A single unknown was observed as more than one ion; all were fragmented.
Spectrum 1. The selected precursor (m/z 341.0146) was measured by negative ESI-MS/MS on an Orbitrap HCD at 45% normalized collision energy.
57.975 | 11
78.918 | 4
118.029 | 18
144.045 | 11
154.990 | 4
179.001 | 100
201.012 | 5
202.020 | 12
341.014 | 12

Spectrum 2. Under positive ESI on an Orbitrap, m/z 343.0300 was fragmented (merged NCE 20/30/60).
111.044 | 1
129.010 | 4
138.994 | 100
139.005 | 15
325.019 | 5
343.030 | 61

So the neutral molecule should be 342.0219 from 341.0146 as [M-H]-, 342.0227 from 343.0300 as [M+H]+.
Which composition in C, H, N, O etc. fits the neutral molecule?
C17H11ClN2O2S
Assign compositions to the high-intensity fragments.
from the [M+H]+ precursor, 325.019 C17H10ClN2OS+; 138.994 C7H4ClO+
Suggested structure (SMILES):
c1ccc(Cl)c(C(=O)Nc2nc3c(s2)COc2ccccc2-3)c1
